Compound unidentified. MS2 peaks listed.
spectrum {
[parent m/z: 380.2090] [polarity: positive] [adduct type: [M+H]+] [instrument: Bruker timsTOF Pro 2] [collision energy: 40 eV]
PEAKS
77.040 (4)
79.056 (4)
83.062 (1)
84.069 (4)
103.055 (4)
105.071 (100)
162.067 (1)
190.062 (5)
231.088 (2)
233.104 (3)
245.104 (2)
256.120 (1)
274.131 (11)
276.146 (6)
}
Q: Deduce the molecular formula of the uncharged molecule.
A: C21H25N5O2
Q: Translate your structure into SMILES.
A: Cc1cc(C(=O)N2CCN(Cc3ccccc3C)CC2)c2c(=O)[nH]n(C)c2n1
